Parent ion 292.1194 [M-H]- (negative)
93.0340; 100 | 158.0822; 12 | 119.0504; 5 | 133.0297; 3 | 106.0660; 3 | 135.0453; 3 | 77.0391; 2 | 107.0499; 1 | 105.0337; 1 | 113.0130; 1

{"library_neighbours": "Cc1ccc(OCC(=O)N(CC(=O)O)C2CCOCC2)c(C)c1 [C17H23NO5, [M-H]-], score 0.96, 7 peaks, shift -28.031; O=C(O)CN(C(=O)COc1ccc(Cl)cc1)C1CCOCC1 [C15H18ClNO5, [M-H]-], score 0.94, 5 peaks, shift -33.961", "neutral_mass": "293.1263", "formula": "C15H19NO5", "fragments": "158.0822 C7H12NO3-, 133.0297 C8H5O2-, 119.0504 C8H7O-, 106.0660 C7H8N-, 93.0340 C6H5O-", "smiles": "O=C(O)CN(C(=O)COc1ccccc1)C1CCOCC1", "instrument": "Bruker timsTOF Pro 2", "collision_energy": "40 eV", "ccs": "172.3"}
